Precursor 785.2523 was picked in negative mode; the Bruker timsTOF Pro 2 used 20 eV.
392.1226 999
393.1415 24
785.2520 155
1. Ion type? [2M-H]-
2. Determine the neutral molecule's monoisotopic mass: 393.1300
3. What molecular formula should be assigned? C19H18F3N3O3
4. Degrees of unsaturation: 11
